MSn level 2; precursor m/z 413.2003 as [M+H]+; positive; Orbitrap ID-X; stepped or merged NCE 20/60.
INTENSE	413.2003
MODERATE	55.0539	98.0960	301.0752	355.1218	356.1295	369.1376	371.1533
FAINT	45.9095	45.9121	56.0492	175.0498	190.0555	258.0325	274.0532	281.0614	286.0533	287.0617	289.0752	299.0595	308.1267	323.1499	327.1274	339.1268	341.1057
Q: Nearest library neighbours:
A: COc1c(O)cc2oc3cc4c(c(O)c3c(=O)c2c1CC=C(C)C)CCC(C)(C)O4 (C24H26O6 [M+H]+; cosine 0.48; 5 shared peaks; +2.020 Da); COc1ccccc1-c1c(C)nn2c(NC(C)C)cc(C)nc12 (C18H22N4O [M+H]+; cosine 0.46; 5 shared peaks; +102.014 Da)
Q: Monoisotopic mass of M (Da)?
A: 412.1933
Q: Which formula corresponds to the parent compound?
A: C22H28N4O2S
Q: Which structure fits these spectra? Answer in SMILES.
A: n1c(SC)nc(N2CCC(C)CC2)c(C#N)c1-c1ccc(OCCC)c(OC)c1
